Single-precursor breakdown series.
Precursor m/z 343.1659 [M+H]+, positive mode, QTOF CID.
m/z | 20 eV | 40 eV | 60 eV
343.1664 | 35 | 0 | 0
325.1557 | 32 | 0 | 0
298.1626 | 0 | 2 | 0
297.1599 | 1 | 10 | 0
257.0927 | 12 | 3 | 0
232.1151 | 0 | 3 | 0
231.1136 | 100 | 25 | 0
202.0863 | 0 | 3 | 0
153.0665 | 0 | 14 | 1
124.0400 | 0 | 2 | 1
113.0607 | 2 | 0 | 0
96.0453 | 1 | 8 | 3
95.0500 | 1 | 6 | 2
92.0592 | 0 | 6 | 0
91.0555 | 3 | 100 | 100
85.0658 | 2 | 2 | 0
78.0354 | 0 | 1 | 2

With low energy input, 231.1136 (C13H15N2O2+) is the prominent product ion; with high energy input, 91.0555 (C7H7+) is.
What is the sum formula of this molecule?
C19H22N2O4
Proposed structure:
O=C1C2CN(C(=O)C3(CO)CCC3)CC2C(=O)N1Cc1ccccc1
